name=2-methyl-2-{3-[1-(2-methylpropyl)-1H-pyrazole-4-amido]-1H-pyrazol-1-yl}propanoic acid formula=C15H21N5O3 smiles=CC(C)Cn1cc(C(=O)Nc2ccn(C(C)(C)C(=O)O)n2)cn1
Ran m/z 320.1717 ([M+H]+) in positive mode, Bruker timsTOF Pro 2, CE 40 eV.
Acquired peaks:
95.024 ... 593 = C4H3N2O+ / 110.035 ... 168 = C4H4N3O+ / 125.108 ... 331 = C7H13N2+ / 150.067 ... 101 = C7H8N3O+ / 151.087 ... 1000 = C8H11N2O+ / 160.063 ... 307 = C7H6N5+ / 200.095 ... 182 = C10H10N5+ / 216.125 ... 470 = C11H14N5+ / 246.100 ... 111 = C11H12N5O2+ / 256.157 ... 442 = C14H18N5+ / 274.168 ... 142 = C14H20N5O+ / 302.163 ... 212 = C15H20N5O2+
